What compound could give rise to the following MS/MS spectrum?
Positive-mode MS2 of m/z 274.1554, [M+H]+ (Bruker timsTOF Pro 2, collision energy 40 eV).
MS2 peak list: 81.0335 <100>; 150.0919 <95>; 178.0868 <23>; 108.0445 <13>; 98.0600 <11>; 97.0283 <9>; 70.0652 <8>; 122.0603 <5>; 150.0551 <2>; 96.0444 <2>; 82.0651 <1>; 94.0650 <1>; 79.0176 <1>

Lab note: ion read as [M+H]+, so M = 274.1554 - 1.0073 = 273.1481 Da.
10 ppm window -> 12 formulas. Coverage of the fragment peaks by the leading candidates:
C15H19N3O2 +1.5 ppm, 100%
C12H20FN3O3 -2.7 ppm, 91%
C13H24NO3P -4.6 ppm, 91%
Final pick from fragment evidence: C15H19N3O2, at +1.5 ppm, RDBE 8.
Interpreting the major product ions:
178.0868 C10H12NO2+, loss of C5H8N2
150.0919 C9H12NO+, loss of C6H8N2O
122.0603 C7H8NO+, loss of C8H12N2O
108.0445 C6H6NO+, loss of C9H14N2O
98.0600 C5H8NO+, loss of C10H12N2O
97.0283 C5H5O2+, loss of C10H15N3
81.0335 C5H5O+, loss of C10H15N3O
70.0652 C4H8N+, loss of C11H12N2O2; pyrrolinium (proline/pyrrolidine immonium)
Answer: C15H19N3O2, n1c(C)cc(C)n1Cc1ccc(C(=O)N2CCCC2)o1
